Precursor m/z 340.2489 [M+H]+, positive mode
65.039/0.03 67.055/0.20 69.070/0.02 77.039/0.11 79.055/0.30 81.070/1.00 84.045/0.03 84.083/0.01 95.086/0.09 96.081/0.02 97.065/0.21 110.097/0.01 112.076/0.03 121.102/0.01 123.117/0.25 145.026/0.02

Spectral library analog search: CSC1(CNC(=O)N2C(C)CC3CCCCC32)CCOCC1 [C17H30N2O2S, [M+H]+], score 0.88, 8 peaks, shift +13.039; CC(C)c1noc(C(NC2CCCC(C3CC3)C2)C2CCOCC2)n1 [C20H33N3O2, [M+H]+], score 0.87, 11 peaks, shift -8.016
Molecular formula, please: C19H33NO4
Main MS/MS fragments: 123.117 C9H15+; 81.070 C6H9+; 79.055 C6H7+
Determine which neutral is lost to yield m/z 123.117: C10H19NO4
Exam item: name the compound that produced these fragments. 2-(4-hydroxycyclohexyl)-2-methyl-1-{2-methyl-1,8-dioxa-4-azaspiro[5.5]undecan-4-yl}propan-1-one
Write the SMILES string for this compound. CC1CN(C(=O)C(C)(C)C2CCC(O)CC2)CC2(CCCOC2)O1
Instrument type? Bruker timsTOF Pro 2
CE: 60 eV
Collision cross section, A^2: 182.2
